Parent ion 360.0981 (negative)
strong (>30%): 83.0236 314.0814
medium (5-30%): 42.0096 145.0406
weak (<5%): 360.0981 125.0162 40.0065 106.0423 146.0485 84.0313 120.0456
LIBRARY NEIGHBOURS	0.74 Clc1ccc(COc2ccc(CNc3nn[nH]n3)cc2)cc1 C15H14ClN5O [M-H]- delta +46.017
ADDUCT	[M+Cl]-
NEUTRAL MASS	325.1283
CANDIDATE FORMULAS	C12H24NO7P (-1.0 ppm), C8H20F4N5O2P (-1.2 ppm), C15H23N3OS2 (+1.4 ppm), C12H24FN3O2S2 (-2.1 ppm), C10H15F4N7O (+3.9 ppm); 25 CHNOPSFCl formulas within 5 ppm
FORMULA	C15H23N3OS2
RDBE	6
GROUPS	tertiary amine, urea, thioether, piperidine, thiophene
SMILES	O=C(NCC1CCN(C2CCSC2)CC1)Nc1cccs1
INSTRUMENT	Orbitrap ID-X, MSn scans merged into one pseudo-MS2
COLLISION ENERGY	stepped or merged NCE 15/20/40/60
